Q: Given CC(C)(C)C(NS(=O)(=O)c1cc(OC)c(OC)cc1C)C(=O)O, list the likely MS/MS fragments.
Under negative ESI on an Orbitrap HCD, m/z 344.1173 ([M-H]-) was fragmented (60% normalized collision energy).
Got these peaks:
63.962 469 O2S-
121.029 474
136.040 338
136.052 999 C8H8O2-
137.023 89
151.039 179
151.063 161
151.076 355 C9H11O2-
152.047 90
215.024 149 C8H9NO4S-
215.040 94
230.048 93 C9H12NO4S-
